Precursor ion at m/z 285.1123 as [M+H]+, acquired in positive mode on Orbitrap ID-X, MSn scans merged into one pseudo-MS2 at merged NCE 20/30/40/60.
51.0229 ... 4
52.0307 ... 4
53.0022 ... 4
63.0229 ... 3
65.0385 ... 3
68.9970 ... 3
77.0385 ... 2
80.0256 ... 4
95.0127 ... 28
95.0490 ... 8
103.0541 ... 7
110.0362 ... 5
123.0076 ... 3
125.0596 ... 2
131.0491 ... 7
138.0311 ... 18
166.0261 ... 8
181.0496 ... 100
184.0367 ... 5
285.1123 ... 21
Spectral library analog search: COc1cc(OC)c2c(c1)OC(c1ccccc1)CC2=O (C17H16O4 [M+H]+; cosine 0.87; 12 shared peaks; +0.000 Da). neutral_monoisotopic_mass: 284.1049. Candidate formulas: C9H18ClFN4O3 (-0.4 ppm), C17H16O4 (+0.6 ppm), C15H18F2OS (+1.3 ppm), C8H10F2N10 (-2.7 ppm), C9H20N2O6S (+2.9 ppm); 16 CHNOPSFCl formulas within 5 ppm. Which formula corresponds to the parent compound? C17H16O4. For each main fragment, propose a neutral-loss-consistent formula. 181.0496 C9H9O4+; 166.0261 C8H6O4+; 138.0311 C7H6O3+; 131.0491 C9H7O+; 110.0362 C6H6O2+; 103.0541 C8H7+; 95.0490 C6H7O+; 53.0022 C3HO+. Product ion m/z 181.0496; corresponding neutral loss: C8H8. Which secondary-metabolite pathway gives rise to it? Shikimates and Phenylpropanoids / Flavonoids / Chalcones. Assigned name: Flavokawain b. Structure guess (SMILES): COc1cc(O)c(C(=O)C=Cc2ccccc2)c(OC)c1. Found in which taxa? Piper methysticum, Piper majusculum and others.
